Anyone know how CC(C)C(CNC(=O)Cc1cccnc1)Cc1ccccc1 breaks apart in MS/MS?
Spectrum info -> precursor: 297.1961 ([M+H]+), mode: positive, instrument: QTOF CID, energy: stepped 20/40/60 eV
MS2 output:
{"ions": {"91.055": 19, "92.051": 13, "93.058": 39, "105.070": 5, "120.045": 35, "137.072": 8, "191.119": 11, "297.197": 100}}
